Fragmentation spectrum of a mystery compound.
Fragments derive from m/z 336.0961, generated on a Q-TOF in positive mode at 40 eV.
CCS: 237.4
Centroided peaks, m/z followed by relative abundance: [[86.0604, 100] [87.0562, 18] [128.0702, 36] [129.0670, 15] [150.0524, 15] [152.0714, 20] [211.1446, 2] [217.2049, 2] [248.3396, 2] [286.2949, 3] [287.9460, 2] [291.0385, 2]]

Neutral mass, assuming [M+Na]+: 336.0961 - 22.9892 = 313.1069 Da.
There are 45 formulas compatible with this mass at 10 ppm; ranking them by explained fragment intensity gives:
C11H21F2N3OS2 -8.1 ppm, 96%
C9H15N9O2S -0.2 ppm, 95%
C16H15N3O4 +2.0 ppm, 95%
Parsimony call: C16H15N3O4 (+2.0 ppm, RDBE 11) beats C11H21F2N3OS2, which covers the fragments equally but needs more heteroatom kinds.
Annotated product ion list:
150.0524 C6H9NNaO2+, loss of C10H6N2O2
128.0702 C6H10NO2+, loss of C10H5N2NaO2
86.0604 C4H8NO+, loss of C12H7N2NaO3
Output: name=1-[(2R,4R)-2-[3-(1-benzofuran-2-yl)-1,2,4-oxadiazol-5-yl]-4-hydroxypyrrolidin-1-yl]ethan-1-one; formula=C16H15N3O4; smiles=CC(=O)N1CC(O)CC1c1nc(-c2cc3ccccc3o2)no1
